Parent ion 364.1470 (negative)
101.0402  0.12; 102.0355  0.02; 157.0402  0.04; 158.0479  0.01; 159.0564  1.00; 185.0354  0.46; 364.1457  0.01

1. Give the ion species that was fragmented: [M-H]-
2. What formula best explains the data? C21H20FN3O2
3. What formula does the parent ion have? C21H19FN3O2-
4. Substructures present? amide, benzene ring, pyrrolidine, aryl fluoride
5. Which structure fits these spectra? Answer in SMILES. O=C(Cc1n[nH]c(=O)c2ccccc12)N1CCCC1Cc1cccc(F)c1
6. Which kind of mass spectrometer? Bruker timsTOF Pro 2
7. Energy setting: 40 eV
8. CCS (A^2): 185.7
